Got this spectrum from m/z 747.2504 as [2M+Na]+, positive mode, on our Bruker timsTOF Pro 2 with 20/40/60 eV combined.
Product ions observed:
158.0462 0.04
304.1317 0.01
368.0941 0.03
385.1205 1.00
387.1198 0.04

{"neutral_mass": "362.1300", "formula": "C18H22N2O4S", "smiles": "COc1cc(C)c(C(C)C)cc1S(=O)(=O)Nc1ccccc1C(N)=O"}
